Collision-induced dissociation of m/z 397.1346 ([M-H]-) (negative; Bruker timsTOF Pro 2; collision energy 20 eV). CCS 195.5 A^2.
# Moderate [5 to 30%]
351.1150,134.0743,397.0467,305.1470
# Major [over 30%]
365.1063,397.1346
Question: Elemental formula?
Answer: C20H22N4O3S
Question: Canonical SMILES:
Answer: COC1CC(c2nc(C3CC3)n[nH]2)N(S(=O)(=O)c2cccc3ccccc23)C1
